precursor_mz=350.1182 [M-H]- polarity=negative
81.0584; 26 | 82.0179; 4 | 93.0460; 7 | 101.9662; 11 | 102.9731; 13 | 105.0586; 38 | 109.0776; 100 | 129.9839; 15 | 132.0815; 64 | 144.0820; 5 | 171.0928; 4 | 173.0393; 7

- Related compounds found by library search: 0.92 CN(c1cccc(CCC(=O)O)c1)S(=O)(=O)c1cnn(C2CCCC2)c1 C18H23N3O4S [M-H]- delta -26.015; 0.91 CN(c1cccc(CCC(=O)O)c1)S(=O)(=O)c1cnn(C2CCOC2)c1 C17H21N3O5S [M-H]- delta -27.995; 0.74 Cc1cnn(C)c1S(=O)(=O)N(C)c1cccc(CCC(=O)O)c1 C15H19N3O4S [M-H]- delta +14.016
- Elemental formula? C16H21N3O4S
- Precursor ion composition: C16H20N3O4S-
- Common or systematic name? 3-{3-[N-methyl-1-(propan-2-yl)-1H-pyrazole-4-sulfonamido]phenyl}propanoic acid
- Which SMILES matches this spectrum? C(=O)(O)CCc1cccc(N(C)S(=O)(=O)c2cnn(C(C)C)c2)c1
- Which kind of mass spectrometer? Bruker timsTOF Pro 2
- Energy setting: 60 eV
- Collision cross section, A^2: 176.9
